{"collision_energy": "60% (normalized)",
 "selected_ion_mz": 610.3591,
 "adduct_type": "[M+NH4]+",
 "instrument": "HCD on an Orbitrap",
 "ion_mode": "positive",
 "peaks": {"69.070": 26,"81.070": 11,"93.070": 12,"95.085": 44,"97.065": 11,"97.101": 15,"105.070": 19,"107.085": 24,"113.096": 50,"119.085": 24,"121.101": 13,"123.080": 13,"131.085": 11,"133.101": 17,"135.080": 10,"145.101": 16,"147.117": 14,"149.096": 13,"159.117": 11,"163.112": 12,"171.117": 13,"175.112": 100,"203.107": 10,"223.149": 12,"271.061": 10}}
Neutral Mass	592.3247
Precursor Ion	C32H52NO10+
Fragments	175.112 C12H15O+, 133.101 C10H13+, 119.085 C9H11+, 113.096 C7H13O+, 107.085 C8H11+, 105.070 C8H9+, 95.085 C7H11+, 69.070 C5H9+
Diagnostic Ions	69.070 = prenyl cation
Formula	C32H48O10
Rdbe	9
Class	Lipids and lipid-like molecules > Prenol lipids > Triterpenoids
Np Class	Terpenoids; Triterpenoids
Groups	carboxylic acid; ester; ketone; alcohol
Smiles	CC(=O)OC(C)(C)CCC(=O)C(C)(O)C1C(O)CC2(C)C3CC=C(C(C)(C)C(=O)O)C(CC(=O)O)C3(C)C(=O)CC12C
Reported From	Trichosanthes cucumeroides
